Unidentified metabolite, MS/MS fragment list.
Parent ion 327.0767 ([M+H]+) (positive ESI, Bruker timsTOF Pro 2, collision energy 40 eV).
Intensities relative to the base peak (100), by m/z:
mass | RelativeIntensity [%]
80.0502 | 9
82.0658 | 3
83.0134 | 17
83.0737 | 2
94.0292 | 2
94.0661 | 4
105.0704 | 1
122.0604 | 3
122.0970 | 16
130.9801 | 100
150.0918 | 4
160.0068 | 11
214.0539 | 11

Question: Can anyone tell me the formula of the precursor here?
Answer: C12H15N4O5S+
Question: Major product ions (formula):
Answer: 214.0539 C9H12NO3S+; 160.0068 C5H6NO3S+; 130.9801 C4H3O3S+; 80.0502 C5H6N+
Question: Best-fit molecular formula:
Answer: C12H14N4O5S
Question: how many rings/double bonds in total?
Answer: 8
Question: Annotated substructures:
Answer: carboxylic acid; sulfonamide; piperidine; furan
Question: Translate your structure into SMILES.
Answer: O=C(O)c1cn(C2CCCN(S(=O)(=O)c3ccco3)C2)nn1
